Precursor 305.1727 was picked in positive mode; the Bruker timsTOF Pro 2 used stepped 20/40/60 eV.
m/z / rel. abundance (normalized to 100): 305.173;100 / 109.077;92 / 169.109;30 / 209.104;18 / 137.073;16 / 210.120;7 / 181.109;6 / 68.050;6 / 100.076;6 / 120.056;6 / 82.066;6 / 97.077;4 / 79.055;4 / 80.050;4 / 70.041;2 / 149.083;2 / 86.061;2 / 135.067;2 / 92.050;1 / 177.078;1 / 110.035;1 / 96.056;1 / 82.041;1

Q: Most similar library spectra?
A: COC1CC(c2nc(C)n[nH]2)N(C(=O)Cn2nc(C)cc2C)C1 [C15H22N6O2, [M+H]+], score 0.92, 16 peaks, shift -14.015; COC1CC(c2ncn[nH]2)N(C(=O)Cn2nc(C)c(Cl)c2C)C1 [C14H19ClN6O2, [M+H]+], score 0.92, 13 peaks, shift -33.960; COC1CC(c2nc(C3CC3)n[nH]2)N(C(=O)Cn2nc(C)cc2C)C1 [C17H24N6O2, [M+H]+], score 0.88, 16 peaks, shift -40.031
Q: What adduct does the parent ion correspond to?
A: [M+H]+
Q: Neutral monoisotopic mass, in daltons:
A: 304.1648
Q: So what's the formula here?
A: C14H20N6O2
Q: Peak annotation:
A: 209.104 C9H13N4O2+; 181.109 C8H13N4O+; 169.109 C7H13N4O+; 137.073 C7H9N2O+; 109.077 C6H9N2+
Q: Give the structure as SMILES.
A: COC1CC(c2ncn[nH]2)N(C(=O)Cn2nc(C)cc2C)C1
Q: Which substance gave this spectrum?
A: 2-(3,5-dimethyl-1H-pyrazol-1-yl)-1-[(2S,4R)-4-methoxy-2-(1H-1,2,4-triazol-5-yl)pyrrolidin-1-yl]ethan-1-one
